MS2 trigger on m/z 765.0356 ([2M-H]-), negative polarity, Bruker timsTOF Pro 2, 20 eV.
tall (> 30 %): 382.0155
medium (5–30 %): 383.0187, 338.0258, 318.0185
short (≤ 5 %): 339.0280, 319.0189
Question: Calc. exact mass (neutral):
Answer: 383.0221
Question: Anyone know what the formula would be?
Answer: C12H12F3N3O4S2
